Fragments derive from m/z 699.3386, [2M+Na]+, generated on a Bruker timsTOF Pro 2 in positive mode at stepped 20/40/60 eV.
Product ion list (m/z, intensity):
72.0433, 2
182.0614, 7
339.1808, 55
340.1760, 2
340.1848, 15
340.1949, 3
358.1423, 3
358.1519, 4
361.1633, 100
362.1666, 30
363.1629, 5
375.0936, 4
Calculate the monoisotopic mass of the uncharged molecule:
338.1743
Proposed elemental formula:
C19H22N4O2
Give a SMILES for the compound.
C1CN(C(=O)c2cncc(-c3ccccc3)c2)CCN1C(=O)N(C)C
